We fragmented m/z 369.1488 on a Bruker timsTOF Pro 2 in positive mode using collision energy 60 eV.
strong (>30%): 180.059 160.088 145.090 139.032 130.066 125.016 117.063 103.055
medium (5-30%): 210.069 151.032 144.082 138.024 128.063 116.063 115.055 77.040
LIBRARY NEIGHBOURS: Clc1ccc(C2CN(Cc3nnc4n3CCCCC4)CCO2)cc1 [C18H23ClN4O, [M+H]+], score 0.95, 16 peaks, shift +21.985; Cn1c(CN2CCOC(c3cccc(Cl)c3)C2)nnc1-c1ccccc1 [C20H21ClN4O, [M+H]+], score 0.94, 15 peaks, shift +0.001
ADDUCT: [M+H]+
FORMULA: C20H21ClN4O
DIAGNOSTIC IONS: 125.016 = chlorobenzyl, 77.040 = phenyl
SMILES: Cn1c(CN2CCOC(c3ccc(Cl)cc3)C2)nnc1-c1ccccc1
